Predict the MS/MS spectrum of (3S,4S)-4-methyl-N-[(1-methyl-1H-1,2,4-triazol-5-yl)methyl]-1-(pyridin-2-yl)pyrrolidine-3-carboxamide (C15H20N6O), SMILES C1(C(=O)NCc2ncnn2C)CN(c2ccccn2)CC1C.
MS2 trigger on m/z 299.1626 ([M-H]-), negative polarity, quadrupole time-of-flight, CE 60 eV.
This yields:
mass/charge rel. int.   annotation
-----------------------------------
81.033      0.033       C5H5O-
82.041      0.107       C3H4N3-
92.050      0.032       C6H6N-
93.046      1.000       C5H5N2-
133.078     0.062       C8H9N2-
187.087     0.050       C11H11N2O-
